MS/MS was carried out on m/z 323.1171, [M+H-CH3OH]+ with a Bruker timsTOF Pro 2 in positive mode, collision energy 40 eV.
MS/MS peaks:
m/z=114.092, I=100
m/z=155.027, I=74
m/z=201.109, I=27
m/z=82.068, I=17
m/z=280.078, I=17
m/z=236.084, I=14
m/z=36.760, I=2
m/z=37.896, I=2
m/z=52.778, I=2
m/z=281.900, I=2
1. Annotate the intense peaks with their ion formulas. 236.084 C13H15ClNO+, 155.027 C8H8ClO+, 114.092 C6H12NO+
2. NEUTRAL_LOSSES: C3H5NO2 (a serine residue) to 236.084
3. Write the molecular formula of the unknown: C17H23ClN2O4
4. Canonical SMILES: CNC(=O)C1(COC)CCCN1C(=O)Cc1cccc(OC)c1Cl
